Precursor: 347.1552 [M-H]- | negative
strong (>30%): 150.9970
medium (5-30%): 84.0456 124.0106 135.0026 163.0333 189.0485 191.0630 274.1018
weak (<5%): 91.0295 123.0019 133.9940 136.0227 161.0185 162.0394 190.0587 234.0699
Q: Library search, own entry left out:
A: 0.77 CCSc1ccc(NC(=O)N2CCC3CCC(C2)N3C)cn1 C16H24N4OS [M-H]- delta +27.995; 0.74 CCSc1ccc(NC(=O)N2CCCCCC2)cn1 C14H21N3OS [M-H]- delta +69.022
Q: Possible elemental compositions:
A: C17H21F5N2 (0.0 ppm), C17H30ClO3P (+1.1 ppm), C17H24N4O2S (+1.4 ppm); 57 CHNOPSFCl formulas within 10 ppm
Q: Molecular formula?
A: C17H24N4O2S
Q: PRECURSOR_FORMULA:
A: C17H23N4O2S-
Q: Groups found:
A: lactam; urea; thioether; pyridine; piperidine
Q: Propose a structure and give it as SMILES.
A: C1CCN(C2CCCN(C(=O)Nc3ccc(SCC)nc3)C2)C1=O
Q: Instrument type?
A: Bruker timsTOF Pro 2
Q: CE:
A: 60 eV
Q: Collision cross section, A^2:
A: 191.8
